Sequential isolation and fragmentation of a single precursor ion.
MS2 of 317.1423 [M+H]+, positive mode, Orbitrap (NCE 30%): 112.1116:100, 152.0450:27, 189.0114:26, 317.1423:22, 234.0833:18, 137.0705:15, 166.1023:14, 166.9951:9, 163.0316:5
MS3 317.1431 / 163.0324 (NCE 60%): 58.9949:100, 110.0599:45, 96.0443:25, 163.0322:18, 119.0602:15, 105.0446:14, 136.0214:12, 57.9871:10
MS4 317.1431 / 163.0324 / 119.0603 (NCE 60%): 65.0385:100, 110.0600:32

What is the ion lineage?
C16H21N4OS+, minus C8H14N2O gives C8H7N2S+, minus CS gives C7H7N2+
What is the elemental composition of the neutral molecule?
C16H20N4OS
Top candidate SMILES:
CCN1CCC(NC(=O)c2cnc(-c3ccccn3)s2)CC1
